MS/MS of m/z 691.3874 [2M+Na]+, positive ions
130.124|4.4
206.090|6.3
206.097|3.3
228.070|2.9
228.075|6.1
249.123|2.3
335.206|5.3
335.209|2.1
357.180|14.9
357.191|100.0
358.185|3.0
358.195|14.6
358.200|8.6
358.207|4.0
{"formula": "C17H26N4O3", "fragments": "228.075 C10H11N3NaO2+, 206.090 C8H13N3NaO2+, 130.124 C7H16NO+", "groups": "amide; urea; pyridine; piperidine", "smiles": "CCOC1CCCN(C(=O)NCCC(=O)Nc2ccc(C)cn2)C1", "instrument": "Bruker timsTOF Pro 2", "collision_energy": "20/40/60 eV combined"}
